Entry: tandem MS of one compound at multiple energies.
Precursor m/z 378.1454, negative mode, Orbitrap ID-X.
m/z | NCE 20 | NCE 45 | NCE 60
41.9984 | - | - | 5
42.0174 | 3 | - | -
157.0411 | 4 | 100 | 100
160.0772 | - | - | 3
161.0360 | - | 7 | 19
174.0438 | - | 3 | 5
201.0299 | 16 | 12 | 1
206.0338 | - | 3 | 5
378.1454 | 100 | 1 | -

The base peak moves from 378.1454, C21H20N3O4-, at the lowest energy to 157.0411, C9H5N2O-, at the highest.
Precursor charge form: [M-H]-
Major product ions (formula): 201.0299 C10H5N2O3-, 161.0360 C8H5N2O2-, 157.0411 C9H5N2O-
Candidate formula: C21H21N3O4
Molecular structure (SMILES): COc1ccc(C2CCCN2C(=O)Cn2c(=O)[nH]c3ccccc3c2=O)cc1
